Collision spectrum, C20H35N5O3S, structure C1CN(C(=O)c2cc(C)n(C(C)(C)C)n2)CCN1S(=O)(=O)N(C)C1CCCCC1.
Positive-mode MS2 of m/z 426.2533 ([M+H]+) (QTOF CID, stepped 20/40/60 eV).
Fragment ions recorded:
195.1247 [100] [C9H15N4O+]
109.0399 [70] [C5H5N2O+]
370.1911 [51] [C16H28N5O3S+]
426.2537 [45] [C20H36N5O3S+]
87.0917 [20] [C4H11N2+]
152.0825 [18] [C7H10N3O+]
288.1126 [14] [C10H18N5O3S+]
CCS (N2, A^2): 201.7
